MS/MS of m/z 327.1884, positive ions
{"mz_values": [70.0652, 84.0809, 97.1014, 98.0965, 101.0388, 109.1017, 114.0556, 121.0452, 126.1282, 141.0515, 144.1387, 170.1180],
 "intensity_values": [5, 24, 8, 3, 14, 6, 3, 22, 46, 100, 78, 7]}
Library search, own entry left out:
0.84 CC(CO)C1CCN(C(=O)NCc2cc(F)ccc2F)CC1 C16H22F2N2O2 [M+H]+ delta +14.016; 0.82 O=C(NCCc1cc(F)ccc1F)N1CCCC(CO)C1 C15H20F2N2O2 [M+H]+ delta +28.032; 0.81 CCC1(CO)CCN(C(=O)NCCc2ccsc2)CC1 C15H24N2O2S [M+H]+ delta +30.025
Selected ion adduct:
[M+H]+
Candidate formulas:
C17H24F2N2O2 (+1.7 ppm), C14H25F3N2O3 (-1.9 ppm), C23H22N2 (+8.7 ppm), C16H26N2O5 (-9.3 ppm), C13H20F2N8 (+9.9 ppm); 30 CHNOPSFCl formulas within 10 ppm
Best-fit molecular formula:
C17H24F2N2O2
Deduce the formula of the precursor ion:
C17H25F2N2O2+
Fragment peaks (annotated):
170.1180 C9H16NO2+, 144.1387 C8H18NO+, 141.0515 C8H7F2+, 126.1282 C8H16N+, 121.0452 C8H6F+, 101.0388 C8H5+, 97.1014 C7H13+, 84.0809 C5H10N+
Key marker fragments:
84.0809 = tetrahydropyridinium (piperidine type)
Molecule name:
N-[(1R)-1-(2,4-difluorophenyl)ethyl]-4-ethyl-4-(hydroxymethyl)piperidine-1-carboxamide
Proposed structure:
CCC1(CO)CCN(C(=O)NC(C)c2ccc(F)cc2F)CC1
Instrument:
Bruker timsTOF Pro 2
Energy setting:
40 eV
CCS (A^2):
177.8
